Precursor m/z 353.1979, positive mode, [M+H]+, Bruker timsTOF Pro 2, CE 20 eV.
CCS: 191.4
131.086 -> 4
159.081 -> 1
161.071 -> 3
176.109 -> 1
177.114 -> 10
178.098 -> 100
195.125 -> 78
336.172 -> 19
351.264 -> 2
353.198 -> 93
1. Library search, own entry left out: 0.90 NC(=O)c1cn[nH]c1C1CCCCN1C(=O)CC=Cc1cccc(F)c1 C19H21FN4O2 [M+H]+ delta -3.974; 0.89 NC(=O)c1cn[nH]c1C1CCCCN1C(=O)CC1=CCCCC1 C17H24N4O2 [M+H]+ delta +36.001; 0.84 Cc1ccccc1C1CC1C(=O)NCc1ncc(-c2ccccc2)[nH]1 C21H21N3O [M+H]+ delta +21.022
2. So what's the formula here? C20H24N4O2
3. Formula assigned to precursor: C20H25N4O2+
4. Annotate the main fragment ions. 336.172 C20H22N3O2+, 195.125 C9H15N4O+, 178.098 C9H12N3O+, 177.114 C9H13N4+, 131.086 C10H11+
5. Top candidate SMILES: Cc1ccc(C=CCC(=O)N2CCCCC2c2[nH]ncc2C(N)=O)cc1
